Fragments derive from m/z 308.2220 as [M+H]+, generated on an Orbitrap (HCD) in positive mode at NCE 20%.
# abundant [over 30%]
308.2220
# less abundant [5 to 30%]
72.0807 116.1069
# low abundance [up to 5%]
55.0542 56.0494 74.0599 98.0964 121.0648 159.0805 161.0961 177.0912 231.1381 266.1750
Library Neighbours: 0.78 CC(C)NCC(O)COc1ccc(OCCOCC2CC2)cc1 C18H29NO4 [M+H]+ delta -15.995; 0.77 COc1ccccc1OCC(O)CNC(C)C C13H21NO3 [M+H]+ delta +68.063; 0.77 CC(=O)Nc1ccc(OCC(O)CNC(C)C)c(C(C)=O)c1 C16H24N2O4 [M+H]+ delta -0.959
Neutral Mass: 307.2147
Formula: C18H29NO3
Fragments: 116.1069 C6H14NO+; 98.0964 C6H12N+; 74.0599 C3H8NO+; 72.0807 C4H10N+
Class: Tyrosols and derivatives
Smiles: CC(C)NCC(O)COc1ccc(CCOCC2CC2)cc1
Name: Levobetaxolol
